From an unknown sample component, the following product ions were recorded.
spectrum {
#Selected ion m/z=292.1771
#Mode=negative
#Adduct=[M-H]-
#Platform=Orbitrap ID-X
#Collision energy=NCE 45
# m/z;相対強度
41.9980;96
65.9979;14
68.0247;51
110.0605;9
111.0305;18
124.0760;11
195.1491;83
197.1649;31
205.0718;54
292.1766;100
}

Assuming [M-H]-, subtracting the adduct gives 292.1771 + 1.0073 = 293.1844 Da for the neutral.
My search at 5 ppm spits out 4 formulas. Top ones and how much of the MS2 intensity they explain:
C9H24ClN9 +0.2 ppm, 33%
C14H31NOS2 -1.1 ppm, 46%
C14H23N5O2 -2.7 ppm, 100%
m/z 195.1491 -> C11H19N2O- (from C14H23N5O2); no match within C14H31NOS2.
Of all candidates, C14H23N5O2 explains the product ions best (-2.7 ppm, RDBE 6).
What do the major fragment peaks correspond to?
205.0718 C9H9N4O2-, loss of C5H13N
197.1649 C11H21N2O-, loss of C3HN3O
195.1491 C11H19N2O-, loss of C3H3N3O
68.0247 C2H2N3-, loss of C12H20N2O2
41.9980 CNO-, loss of C13H22N4O; cyanate
Portions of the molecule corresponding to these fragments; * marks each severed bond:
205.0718 *C(=O)C1CCN(C(=O)c2cn[nH]n2)CC1
197.1649 *N1CCC(C(=O)NC(C)C(C)C)CC1
195.1491 *N1CCC(C(=O)NC(C)C(C)C)CC1
68.0247 *c1cn[nH]n1
Identified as CC(C)C(C)NC(=O)C1CCN(C(=O)c2cn[nH]n2)CC1 (molecular formula C14H23N5O2).
Note: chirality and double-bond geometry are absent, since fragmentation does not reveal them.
